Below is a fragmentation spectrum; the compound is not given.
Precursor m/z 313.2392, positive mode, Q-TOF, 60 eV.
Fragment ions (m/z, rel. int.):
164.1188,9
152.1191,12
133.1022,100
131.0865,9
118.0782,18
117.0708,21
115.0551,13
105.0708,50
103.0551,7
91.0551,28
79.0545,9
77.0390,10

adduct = [M+H]+
precursor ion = C19H29N4+
diagnostic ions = 91.0551 = benzyl/tropylium, 77.0390 = phenyl
formula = C19H28N4
groups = secondary amine, benzene ring
smiles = Cc1cc(C)c(CNCCc2nnc3n2CCCCC3)c(C)c1
